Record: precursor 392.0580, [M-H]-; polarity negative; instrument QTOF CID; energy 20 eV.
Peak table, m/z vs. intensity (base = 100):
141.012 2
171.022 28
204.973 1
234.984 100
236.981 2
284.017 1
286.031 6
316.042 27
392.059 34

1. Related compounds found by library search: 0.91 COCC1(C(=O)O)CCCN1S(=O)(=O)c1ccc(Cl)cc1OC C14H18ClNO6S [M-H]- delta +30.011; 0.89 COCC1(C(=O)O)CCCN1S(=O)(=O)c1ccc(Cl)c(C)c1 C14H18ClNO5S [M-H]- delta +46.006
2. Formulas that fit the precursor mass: C15H20ClNO7S (+1.0 ppm), C11H24NO8PS2 (-7.2 ppm), C16H16Cl2F3N3O (+7.7 ppm); 176 CHNOPSFCl formulas within 10 ppm
3. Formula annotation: C15H20ClNO7S
4. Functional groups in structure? carboxylic acid, methoxy, sulfonamide, benzene ring, pyrrolidine, aryl chloride
5. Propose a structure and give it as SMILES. COCC1(C(=O)O)CCCN1S(=O)(=O)c1cc(Cl)c(OC)cc1OC
